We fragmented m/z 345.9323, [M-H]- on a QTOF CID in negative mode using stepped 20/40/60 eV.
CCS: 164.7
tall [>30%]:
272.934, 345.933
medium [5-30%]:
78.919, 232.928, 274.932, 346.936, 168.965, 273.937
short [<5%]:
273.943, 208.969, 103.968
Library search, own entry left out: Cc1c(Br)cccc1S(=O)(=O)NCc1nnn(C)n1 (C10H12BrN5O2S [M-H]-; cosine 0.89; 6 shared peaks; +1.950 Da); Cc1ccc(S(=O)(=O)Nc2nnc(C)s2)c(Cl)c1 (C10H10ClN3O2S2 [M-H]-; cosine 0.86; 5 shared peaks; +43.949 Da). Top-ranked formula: C10H10BrN3O2S2. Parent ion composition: C10H9BrN3O2S2-. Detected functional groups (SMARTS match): sulfonamide, benzene ring, aryl bromide. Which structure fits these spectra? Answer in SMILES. Cc1nnc(NS(=O)(=O)c2ccc(Br)cc2C)s1.
